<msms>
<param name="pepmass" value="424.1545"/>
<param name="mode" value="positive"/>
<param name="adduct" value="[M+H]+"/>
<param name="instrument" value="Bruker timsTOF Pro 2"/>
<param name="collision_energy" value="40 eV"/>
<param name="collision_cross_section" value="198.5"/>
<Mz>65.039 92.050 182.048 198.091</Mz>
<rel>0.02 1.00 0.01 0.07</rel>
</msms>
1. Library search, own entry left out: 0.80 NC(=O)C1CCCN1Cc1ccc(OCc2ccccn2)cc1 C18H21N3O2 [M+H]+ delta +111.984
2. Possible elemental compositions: C11H25Cl2F2N9O2 (-1.0 ppm), C22H22ClN5O2 (+2.4 ppm), C15H29Cl2F2N3O4 (-7.3 ppm), C21H27FNO3PS (+9.2 ppm); 174 CHNOPSFCl formulas within 10 ppm
3. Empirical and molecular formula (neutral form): C22H22ClN5O2
4. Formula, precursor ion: C22H23ClN5O2+
5. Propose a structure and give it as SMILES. O=C(NCc1ccc(OCc2cccnc2)cc1)c1nc(N2CCCC2)ncc1Cl
